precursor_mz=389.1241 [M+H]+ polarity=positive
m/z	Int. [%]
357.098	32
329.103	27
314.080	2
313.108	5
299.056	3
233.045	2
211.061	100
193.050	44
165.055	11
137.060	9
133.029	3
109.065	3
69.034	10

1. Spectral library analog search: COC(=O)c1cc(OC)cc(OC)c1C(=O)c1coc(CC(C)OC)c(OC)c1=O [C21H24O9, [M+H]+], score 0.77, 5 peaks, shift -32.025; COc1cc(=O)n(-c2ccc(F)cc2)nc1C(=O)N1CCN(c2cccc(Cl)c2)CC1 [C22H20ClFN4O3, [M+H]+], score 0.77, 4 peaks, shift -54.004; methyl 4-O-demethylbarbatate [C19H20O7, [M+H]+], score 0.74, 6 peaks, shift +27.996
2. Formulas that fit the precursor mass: C13H26ClFN4O2S2 (-0.4 ppm), C20H20O8 (+2.6 ppm), C22H17FN4S (+2.6 ppm); 77 CHNOPSFCl formulas within 5 ppm
3. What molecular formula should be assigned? C20H20O8
4. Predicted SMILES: O=C(OC)c1cc(OC)cc(OC)c1C(=O)c1coc(C=CC)c(OC)c1=O
5. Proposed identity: 3-O-methylfunicone
6. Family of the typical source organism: Trichocomaceae
7. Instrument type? Orbitrap ID-X
8. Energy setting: NCE 30%
